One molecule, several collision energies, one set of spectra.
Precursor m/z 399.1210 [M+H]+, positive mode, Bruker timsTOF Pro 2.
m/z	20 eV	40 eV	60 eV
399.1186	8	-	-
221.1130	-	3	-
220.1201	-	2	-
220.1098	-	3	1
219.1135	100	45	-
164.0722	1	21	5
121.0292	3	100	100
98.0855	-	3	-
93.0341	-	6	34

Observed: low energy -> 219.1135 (C12H15N2O2+) base peak; high energy -> 121.0292 (C7H5O2+) base peak.
1. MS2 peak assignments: 219.1135 C12H15N2O2+; 164.0722 C9H10NO2+; 121.0292 C7H5O2+; 93.0341 C6H5O+
2. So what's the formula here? C20H19ClN4O3
3. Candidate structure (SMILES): c1ccc(O)cc1C(=O)N1CCN(Cc2nnc(-c3cccc(Cl)c3)o2)CC1
